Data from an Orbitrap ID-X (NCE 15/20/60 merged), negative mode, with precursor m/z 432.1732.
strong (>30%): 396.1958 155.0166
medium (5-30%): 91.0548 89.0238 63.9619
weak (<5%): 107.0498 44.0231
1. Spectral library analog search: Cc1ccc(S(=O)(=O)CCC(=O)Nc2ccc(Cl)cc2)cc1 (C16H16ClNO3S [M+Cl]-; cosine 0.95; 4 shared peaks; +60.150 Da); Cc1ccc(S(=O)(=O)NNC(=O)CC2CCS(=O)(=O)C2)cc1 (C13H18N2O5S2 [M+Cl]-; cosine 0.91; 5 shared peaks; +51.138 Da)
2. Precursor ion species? [M+Cl]-
3. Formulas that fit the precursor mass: C19H31N3O4S (+0.7 ppm), C20H27N7S (-2.7 ppm), C17H36NO5PS (-3.5 ppm); 34 CHNOPSFCl formulas within 5 ppm
4. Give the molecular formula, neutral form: C19H31N3O4S
5. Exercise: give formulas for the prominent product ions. 396.1958 C19H30N3O4S-, 155.0166 C7H7O2S-, 63.9619 O2S-
6. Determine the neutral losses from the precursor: ClH (hydrogen chloride) to 396.1958
7. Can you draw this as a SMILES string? c1cc(C)ccc1S(=O)(=O)NC(C(=O)NCC1(C)CCN(C)CC1)C(C)O
